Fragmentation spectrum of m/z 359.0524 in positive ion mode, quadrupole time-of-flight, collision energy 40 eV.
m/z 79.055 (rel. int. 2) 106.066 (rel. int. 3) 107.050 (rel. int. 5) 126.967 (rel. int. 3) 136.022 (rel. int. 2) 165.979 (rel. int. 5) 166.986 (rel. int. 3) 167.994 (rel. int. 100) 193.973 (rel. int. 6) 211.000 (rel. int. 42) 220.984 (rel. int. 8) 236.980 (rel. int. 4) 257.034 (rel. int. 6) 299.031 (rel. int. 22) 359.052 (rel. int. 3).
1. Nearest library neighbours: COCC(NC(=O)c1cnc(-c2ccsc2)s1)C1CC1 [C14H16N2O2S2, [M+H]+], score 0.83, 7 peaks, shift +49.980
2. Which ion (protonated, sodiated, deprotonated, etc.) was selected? [M+H]+
3. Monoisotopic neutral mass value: 358.0446
4. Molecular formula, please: C17H14N2O3S2
5. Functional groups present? carboxylic acid, amide, benzene ring, thiophene, thiazole
6. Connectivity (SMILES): O=C(O)CC(NC(=O)c1cnc(-c2ccsc2)s1)c1ccccc1
7. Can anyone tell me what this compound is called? 3-phenyl-3-{[2-(thiophen-3-yl)-1,3-thiazol-5-yl]formamido}propanoic acid
